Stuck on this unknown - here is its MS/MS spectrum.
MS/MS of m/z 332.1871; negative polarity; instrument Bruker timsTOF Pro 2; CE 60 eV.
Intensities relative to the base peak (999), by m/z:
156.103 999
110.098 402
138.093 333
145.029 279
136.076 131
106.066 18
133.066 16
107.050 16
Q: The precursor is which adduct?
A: [M-H]-
Q: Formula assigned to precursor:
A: C19H26NO4-
Q: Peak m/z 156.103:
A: C8H14NO2-
Q: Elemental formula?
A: C19H27NO4
Q: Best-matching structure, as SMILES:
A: COc1cccc(C(C)CC(=O)N2CCCCC2CCC(=O)O)c1
Q: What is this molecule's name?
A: 3-{1-[3-(3-methoxyphenyl)butanoyl]piperidin-2-yl}propanoic acid
